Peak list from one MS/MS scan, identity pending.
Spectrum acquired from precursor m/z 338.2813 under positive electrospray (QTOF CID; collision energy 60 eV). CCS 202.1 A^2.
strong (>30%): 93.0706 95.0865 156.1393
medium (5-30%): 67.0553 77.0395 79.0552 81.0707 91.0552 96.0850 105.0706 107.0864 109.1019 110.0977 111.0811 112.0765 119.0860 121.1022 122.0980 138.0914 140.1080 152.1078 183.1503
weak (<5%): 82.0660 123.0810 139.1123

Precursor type [M+H]+; M(neutral) = 338.2813 - 1.0073 = 337.2740 Da.
Formula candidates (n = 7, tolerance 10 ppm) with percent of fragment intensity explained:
C16H36FN3O3 -0.1 ppm, 1%
C19H35N3O2 +3.3 ppm, 98%
C14H33F2N7 -7.5 ppm, 1%
C12H32FN9O +7.8 ppm, 16%
C24H35N -8.7 ppm, 65%
m/z 156.1393 unexplained by C24H35N; explained by C19H35N3O2 as C9H18NO+.
The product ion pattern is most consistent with C19H35N3O2 (mass error +3.3 ppm, RDBE 4).
Peak-by-peak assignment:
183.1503 C10H19N2O+, loss of C9H17NO
156.1393 C9H18NO+, loss of C10H18N2O
95.0865 C7H11+, loss of C12H25N3O2
93.0706 C7H9+, loss of C12H27N3O2
91.0552 C7H7+, loss of C12H29N3O2
Fragments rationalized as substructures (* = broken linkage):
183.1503 *C(=O)NC1CCC(CN(C)C)CC1
156.1393 *N1CCC2(CCOCC2)CC1
95.0865 *CC1CCC(*)CC1
93.0706 *CC1CCC(*)CC1
Record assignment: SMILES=C12(CCOCC1)CCN(C(=O)NC1CCC(CN(C)C)CC1)CC2; formula=C19H35N3O2
